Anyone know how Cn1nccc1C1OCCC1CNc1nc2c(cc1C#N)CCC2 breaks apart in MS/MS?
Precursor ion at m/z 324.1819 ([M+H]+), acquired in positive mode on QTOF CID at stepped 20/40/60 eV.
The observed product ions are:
strong (>30%): 153.103 [C8H13N2O+] 172.088 [C10H10N3+]
medium (5-30%): 116.050 [C8H6N+] 118.066 [C8H8N+] 122.084 [C7H10N2+] 123.092 [C7H11N2+] 143.061 [C9H7N2+] 145.076 [C9H9N2+]
